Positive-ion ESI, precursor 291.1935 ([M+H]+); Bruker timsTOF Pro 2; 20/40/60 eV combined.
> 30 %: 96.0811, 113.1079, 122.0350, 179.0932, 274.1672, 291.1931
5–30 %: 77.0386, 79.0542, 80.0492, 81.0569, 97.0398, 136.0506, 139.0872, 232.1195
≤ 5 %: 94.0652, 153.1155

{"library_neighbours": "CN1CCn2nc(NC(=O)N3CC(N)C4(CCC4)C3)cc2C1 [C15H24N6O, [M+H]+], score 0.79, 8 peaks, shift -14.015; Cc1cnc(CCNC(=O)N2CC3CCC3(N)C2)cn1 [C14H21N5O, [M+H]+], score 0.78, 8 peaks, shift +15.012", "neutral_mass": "290.1855", "candidate_formulas": "C14H22N6O (+2.5 ppm), C14H30N2S2 (+4.1 ppm), C16H31ClS (+9.4 ppm); 13 CHNOPSFCl formulas within 10 ppm", "formula": "C14H22N6O", "precursor_ion": "C14H23N6O+", "fragments": "274.1672 C14H20N5O+; 179.0932 C8H11N4O+; 136.0506 C6H6N3O+; 122.0350 C5H4N3O+; 113.1079 C6H13N2+; 96.0811 C6H10N+; 79.0542 C6H7+; 77.0386 C6H5+", "smiles": "CN1CCn2nc(NC(=O)N3CC4CCC4(N)C3)cc2C1"}
